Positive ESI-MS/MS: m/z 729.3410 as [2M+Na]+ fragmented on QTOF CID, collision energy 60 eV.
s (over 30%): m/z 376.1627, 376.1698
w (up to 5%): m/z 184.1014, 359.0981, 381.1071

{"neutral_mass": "353.1773", "formula": "C17H27N3O3S", "smiles": "COc1ccccc1N1CCN(S(=O)(=O)N2CCCCCC2)CC1"}
